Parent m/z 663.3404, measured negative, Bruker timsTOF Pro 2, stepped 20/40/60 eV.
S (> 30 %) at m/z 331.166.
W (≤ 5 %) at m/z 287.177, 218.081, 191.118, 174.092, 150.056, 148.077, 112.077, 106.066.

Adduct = [2M-H]-
Formula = C18H24N2O4
Rdbe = 8
Groups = carboxylic acid, amide, benzene ring
Smiles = Cc1ccc(C(=O)O)cc1NC(=O)CC(C)NC(=O)C1CCCC1
